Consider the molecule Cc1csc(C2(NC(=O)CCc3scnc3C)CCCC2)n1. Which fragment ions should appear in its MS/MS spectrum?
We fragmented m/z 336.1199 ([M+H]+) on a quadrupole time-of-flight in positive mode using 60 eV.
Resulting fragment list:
strong (>30%): 100.022 112.022 166.069
medium (5-30%): 67.054 73.011 137.030 138.038 164.053
Collision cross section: 171.2
